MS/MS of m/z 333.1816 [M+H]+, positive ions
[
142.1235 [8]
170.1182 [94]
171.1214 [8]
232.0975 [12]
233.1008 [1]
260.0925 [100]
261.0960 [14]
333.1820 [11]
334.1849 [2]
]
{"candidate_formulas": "C18H24N2O4 (+2.2 ppm), C12H25N6O3P (+5.3 ppm), C13H24F4N2O3 (+6.1 ppm), C11H21FN8O3 (+6.8 ppm), C15H28N2O4S (-8.0 ppm); 35 CHNOPSFCl formulas within 10 ppm", "formula": "C18H24N2O4", "neutral_losses": "C4H11N (diethylamine) to 260.0925", "smiles": "C1c2ccc(C(=O)O)cc2CN1C(=O)CCCC(=O)N(CC)CC", "instrument": "Bruker timsTOF Pro 2", "collision_energy": "20 eV", "ccs": "186.4"}
